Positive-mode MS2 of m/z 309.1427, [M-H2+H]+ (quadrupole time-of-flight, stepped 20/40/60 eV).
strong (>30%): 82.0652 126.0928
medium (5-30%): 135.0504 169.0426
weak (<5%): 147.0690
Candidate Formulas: C16H23FN2OS (-1.4 ppm), C11H18N8O3 (+2.9 ppm), C9H20F2N8S (+3.6 ppm), C16H26N2S2 (-8.6 ppm), C13H27ClN2O2S (+9.3 ppm); 30 CHNOPSFCl formulas within 10 ppm
Formula: C16H23FN2OS
Fragments: 126.0928 C7H12NO+, 82.0652 C5H8N+
Smiles: CSCc1cc(F)ccc1CNC(=O)CC1CCNCC1
